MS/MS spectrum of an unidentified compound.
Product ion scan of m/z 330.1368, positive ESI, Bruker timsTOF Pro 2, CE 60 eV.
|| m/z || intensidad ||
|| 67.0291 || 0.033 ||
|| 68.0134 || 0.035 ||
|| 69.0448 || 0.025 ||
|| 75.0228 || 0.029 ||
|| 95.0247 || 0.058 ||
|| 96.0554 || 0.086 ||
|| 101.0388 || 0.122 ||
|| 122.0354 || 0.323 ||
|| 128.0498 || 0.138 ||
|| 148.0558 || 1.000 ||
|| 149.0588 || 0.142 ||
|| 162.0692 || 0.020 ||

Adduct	[M+H]+
Neutral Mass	329.1288
Precursor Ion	C16H17FN5O2+
Fragments	148.0558 C9H7FN+; 128.0498 C9H6N+; 122.0354 C5H4N3O+; 101.0388 C8H5+; 96.0554 C4H6N3+; 67.0291 C3H3N2+
Formula	C16H16FN5O2
Rdbe	11
Groups	amide, benzene ring, indole, pyrazole, aryl fluoride
Smiles	CNC(=O)Cn1cc(NC(=O)Cc2c[nH]c3cc(F)ccc23)cn1
Name	2-{4-[2-(6-fluoro-1H-indol-3-yl)acetamido]-1H-pyrazol-1-yl}-N-methylacetamide
